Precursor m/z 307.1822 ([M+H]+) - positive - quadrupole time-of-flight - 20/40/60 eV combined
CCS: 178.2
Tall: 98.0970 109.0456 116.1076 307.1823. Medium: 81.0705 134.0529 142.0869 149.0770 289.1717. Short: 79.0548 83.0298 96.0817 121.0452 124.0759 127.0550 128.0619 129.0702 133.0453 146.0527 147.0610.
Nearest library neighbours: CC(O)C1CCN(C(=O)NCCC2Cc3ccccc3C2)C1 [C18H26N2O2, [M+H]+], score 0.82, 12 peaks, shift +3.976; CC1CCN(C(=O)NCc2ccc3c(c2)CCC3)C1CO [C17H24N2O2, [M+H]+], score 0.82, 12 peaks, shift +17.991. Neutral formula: C17H23FN2O2. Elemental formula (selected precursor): C17H24FN2O2+. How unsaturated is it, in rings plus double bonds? 7. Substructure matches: alcohol; urea; benzene ring; piperidine; aryl fluoride. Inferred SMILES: CC1CC(O)CN(C(=O)NC2CC(c3ccc(F)cc3)C2)C1.
